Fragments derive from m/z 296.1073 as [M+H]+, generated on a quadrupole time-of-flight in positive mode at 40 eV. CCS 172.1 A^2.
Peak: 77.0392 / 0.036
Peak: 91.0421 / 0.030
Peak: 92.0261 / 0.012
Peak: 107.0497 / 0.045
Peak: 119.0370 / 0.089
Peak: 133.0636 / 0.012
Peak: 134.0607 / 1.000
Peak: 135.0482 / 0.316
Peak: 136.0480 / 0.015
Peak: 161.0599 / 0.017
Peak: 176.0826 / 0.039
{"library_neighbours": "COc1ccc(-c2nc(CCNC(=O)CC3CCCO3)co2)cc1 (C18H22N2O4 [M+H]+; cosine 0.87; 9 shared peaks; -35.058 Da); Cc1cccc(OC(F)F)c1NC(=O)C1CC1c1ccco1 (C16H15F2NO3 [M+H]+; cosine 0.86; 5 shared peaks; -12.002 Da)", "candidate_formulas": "C10H18FN3O4S (-0.6 ppm), C13H17N3O3S (+3.3 ppm), C14H10FN7 (+6.3 ppm); 36 CHNOPSFCl formulas within 10 ppm", "formula": "C13H17N3O3S", "smiles": "c1(-c2ccc(OC)cc2)nc(S(=O)(=O)CC(C)C)n[nH]1"}
